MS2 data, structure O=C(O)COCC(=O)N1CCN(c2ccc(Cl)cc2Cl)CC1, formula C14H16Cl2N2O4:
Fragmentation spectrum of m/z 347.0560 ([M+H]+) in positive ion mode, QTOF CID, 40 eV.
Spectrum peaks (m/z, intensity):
70.0662 / 12 "C4H8N+", 153.0343 / 13
171.9723 / 32 "C7H4Cl2N+", 173.9879 / 20 "C7H6Cl2N+"
186.0769 / 11 "C8H12NO4+", 188.0033 / 38 "C8H8Cl2N+"
200.0037 / 96 "C9H8Cl2N+", 201.0020 / 23
227.0146 / 38 "C10H9Cl2N2+", 228.0222 / 73
229.0301 / 100 "C10H11Cl2N2+", 231.0457 / 20 "C10H13Cl2N2+"
241.0301 / 37 "C11H11Cl2N2+", 243.0458 / 68 "C11H13Cl2N2+"
301.0517 / 13 "C13H15Cl2N2O2+", 304.0150 / 9 "C12H12Cl2NO4+"
